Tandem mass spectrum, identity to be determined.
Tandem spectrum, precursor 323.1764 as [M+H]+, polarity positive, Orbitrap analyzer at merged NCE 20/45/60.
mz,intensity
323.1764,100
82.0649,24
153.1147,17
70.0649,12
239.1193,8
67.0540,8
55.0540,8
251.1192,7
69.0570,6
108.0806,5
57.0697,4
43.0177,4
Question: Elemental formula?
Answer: C17H23FN2O3
Question: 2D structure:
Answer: O=C(COc1ccc(F)cc1)NC1CCN(C2CCOCC2)C1
